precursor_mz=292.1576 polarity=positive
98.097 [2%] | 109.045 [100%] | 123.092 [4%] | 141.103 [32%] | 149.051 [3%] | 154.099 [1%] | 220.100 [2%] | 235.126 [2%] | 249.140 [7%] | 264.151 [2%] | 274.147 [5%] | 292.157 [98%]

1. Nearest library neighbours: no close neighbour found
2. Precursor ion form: [M+H]+
3. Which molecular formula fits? C14H18FN5O
4. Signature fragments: 109.045 = fluorobenzyl
5. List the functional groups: alcohol; benzene ring; piperidine; aryl fluoride
6. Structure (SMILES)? OCC1CCN(c2nnnn2Cc2ccccc2F)CC1
7. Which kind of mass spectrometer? Bruker timsTOF Pro 2
8. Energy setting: 20 eV
9. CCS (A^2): 163.4
